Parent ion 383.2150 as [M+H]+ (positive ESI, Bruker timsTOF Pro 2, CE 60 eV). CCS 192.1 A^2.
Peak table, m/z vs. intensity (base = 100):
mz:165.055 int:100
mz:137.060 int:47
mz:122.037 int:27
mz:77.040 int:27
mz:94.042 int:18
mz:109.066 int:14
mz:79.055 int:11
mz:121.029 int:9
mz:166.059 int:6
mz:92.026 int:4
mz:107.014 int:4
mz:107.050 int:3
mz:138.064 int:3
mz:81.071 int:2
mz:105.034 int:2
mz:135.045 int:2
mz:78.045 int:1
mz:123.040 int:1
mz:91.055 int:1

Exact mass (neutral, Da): 382.2068
Which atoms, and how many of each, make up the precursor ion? C20H29F2N2O3+
Identify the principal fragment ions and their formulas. 165.055 C9H9O3+
Propose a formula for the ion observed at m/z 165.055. C9H9O3+
How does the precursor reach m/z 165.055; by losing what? C11H20F2N2
What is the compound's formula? C20H28F2N2O3
How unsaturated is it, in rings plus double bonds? 7
Which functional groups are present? amide, methoxy, secondary amine, benzene ring, piperidine
Which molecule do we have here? N-[1-(3,3-difluorocyclobutyl)ethyl]-1-(3,4-dimethoxybenzoyl)piperidin-4-amine
Give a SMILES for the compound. COc1ccc(C(=O)N2CCC(NC(C)C3CC(F)(F)C3)CC2)cc1OC
